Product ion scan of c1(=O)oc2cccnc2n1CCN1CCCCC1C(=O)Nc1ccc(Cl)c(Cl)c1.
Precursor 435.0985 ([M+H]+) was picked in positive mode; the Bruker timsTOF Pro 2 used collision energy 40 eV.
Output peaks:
246.124 100 C13H16N3O2+
110.097 15 C7H12N+
163.051 14 C8H7N2O2+
CCS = 196.4
